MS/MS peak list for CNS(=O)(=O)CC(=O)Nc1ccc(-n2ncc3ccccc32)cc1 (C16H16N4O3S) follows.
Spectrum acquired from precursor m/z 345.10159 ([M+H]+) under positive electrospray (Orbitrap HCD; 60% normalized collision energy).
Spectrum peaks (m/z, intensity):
# Ion m/z,rel_int,Ion
44.04930,180,
92.04910,290,C6H6N+
93.05693,190,C6H7N+
123.02370,307,
166.06480,159,
181.07577,183,
182.08371,265,
193.07575,591,C13H9N2+
194.08357,692,
195.09142,590,C13H11N2+
205.07575,170,
206.08363,191,
207.09129,209,
208.08687,230,C13H10N3+
209.09462,460,
210.10236,815,C13H12N3+
221.09459,185,
222.10246,890,C14H12N3+
236.08164,235,C14H10N3O+
250.09741,1000,C15H12N3O+
